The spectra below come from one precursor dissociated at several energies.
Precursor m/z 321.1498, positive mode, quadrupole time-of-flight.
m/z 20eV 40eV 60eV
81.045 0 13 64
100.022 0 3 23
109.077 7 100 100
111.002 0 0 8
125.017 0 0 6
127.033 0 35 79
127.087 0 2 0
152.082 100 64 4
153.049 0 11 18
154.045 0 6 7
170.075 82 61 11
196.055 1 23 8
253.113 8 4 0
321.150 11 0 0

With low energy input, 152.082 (C7H10N3O+) is the prominent product ion; with high energy input, 109.077 (C6H9N2+) is.
{"adduct": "[M+H]+", "fragments": "196.055 C8H10N3OS+, 170.075 C7H12N3S+, 153.049 C7H9N2S+, 152.082 C7H10N3O+, 127.033 C5H7N2S+, 109.077 C6H9N2+, 81.045 C4H5N2+", "formula": "C14H20N6OS", "smiles": "N(CCCn1cccn1)C(=O)N1CCN(c2nccs2)CC1"}
